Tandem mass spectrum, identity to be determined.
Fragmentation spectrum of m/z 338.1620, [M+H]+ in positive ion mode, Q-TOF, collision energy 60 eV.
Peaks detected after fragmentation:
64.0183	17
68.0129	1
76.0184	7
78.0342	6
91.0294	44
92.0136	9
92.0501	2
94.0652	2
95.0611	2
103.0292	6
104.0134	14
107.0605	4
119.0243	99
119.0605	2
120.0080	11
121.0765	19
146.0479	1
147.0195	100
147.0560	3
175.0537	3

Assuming [M+H]+, subtracting the adduct gives 338.1620 - 1.0073 = 337.1547 Da for the neutral.
A 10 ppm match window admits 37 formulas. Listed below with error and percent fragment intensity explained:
C18H19N5O2 +2.5 ppm, 100%
C13H20ClN9 +5.1 ppm, 99%
C15H23N5O2S -7.5 ppm, 100%
Rather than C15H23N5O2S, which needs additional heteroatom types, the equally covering C18H19N5O2 is selected (+2.5 ppm, RDBE 12).
With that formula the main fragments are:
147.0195 C7H3N2O2+, loss of C11H17N3
121.0765 C7H9N2+, loss of C11H11N3O2
119.0243 C6H3N2O+, loss of C12H17N3O
91.0294 C5H3N2+, loss of C13H17N3O2
64.0183 C4H2N+, loss of C14H18N4O2
Structural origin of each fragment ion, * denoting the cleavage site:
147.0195 *C(=O)c1cnc2onc(*)c2c1
119.0243 *c1cnc2onc(*)c2c1
91.0294 *N(*)c1ccccn1
Pretty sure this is C(=O)(c1cnc2onc(CC)c2c1)N1CCN(c2ccccn2)CC1 - formula checks out as C18H19N5O2.
